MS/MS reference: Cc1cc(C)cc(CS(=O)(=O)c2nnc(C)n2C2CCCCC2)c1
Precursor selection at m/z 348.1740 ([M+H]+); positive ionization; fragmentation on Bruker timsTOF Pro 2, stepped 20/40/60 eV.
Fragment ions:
large (above 30% of base peak): 119.086 [C9H11+] 202.135 | medium (5-30%): 91.055 [C7H7+] 96.056 [C4H6N3+] 266.096 [C12H16N3O2S+] 284.212 | small (below 5%): 104.062 [C8H8+] 117.070 [C9H9+]
Ion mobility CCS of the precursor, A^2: 175.9
